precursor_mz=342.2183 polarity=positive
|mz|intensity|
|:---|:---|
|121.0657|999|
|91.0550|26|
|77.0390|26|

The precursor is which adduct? [M+H]+
Candidate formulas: C20H27N3O2 (+2.0 ppm), C17H31ClF3N (+3.8 ppm), C18H26F3N3 (+9.2 ppm); 30 CHNOPSFCl formulas within 10 ppm
Formula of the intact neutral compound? C20H27N3O2
Which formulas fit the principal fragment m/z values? 121.0657 C8H9O+
Which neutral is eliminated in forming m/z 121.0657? C12H19N3O
What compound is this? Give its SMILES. COc1ccc(CN2CCCN(C(=O)C3(C#N)CCCC3)CC2)cc1
What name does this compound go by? 1-{4-[(4-methoxyphenyl)methyl]-1,4-diazepane-1-carbonyl}cyclopentane-1-carbonitrile
Instrument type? Bruker timsTOF Pro 2
Which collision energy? 40 eV
Collision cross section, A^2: 183.4
